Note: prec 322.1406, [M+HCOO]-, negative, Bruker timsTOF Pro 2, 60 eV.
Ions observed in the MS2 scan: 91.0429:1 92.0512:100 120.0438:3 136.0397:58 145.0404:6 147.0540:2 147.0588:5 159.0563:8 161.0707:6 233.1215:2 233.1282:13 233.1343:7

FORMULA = C14H19N3O3
SMILES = CC1(C)COCCN1C(=O)c1cccc(NC(N)=O)c1
